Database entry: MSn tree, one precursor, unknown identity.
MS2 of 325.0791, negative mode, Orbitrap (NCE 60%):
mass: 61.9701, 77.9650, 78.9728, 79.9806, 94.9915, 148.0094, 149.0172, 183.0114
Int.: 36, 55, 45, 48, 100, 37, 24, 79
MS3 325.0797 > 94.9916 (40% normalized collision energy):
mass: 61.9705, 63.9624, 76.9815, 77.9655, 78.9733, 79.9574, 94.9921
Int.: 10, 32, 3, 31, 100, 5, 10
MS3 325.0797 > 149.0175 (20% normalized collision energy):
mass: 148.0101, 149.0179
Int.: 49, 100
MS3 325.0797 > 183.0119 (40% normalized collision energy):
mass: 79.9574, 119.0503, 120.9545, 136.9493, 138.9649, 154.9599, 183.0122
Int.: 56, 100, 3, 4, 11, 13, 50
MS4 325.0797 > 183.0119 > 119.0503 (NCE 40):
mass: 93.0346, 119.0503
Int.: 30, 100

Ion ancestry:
C13H17N4O2S2- -(C13H14N2S)-> H3N2O2S-
C13H17N4O2S2- -(C6H12N2O2S)-> C7H5N2S-
adduct	[M-H]-
formula	C13H18N4O2S2
smiles	NS(=O)(=O)NCC1CCCN(c2nc3ccccc3s2)C1
